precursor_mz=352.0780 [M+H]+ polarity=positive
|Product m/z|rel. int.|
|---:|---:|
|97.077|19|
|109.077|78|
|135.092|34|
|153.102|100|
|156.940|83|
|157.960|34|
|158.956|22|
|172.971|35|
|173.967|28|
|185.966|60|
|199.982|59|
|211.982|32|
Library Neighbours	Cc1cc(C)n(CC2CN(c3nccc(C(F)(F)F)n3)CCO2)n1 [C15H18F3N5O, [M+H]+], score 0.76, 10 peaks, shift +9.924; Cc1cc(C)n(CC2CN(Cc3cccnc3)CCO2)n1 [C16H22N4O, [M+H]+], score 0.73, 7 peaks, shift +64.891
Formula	C14H18BrN5O
Smiles	Cc1cc(C)n(CC2CN(c3ncc(Br)cn3)CCO2)n1
Instrument	Bruker timsTOF Pro 2
Collision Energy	60 eV
